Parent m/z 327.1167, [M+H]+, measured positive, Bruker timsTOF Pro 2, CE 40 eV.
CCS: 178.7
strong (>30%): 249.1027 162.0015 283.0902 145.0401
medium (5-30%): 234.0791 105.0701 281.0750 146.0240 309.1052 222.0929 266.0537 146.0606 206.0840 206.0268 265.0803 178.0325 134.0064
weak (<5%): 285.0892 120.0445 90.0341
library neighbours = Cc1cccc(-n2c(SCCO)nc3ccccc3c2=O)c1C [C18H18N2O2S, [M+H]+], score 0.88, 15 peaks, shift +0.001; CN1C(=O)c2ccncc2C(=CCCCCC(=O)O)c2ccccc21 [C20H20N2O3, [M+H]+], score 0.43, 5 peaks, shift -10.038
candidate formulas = C18H18N2O2S (+1.6 ppm), C9H18F4N2O6 (-2.1 ppm), C17H20ClFO3 (+2.8 ppm); 64 CHNOPSFCl formulas within 10 ppm
formula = C18H18N2O2S
precursor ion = C18H19N2O2S+
fragments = 309.1052 C18H17N2OS+, 283.0902 C16H15N2OS+, 281.0750 C16H13N2OS+, 249.1027 C16H13N2O+, 234.0791 C15H10N2O+, 162.0015 C8H4NOS+, 145.0401 C8H5N2O+, 105.0701 C8H9+
neutral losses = H2O (water) to 309.1052
smiles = Cc1cc(C)cc(-n2c(SCCO)nc3ccccc3c2=O)c1
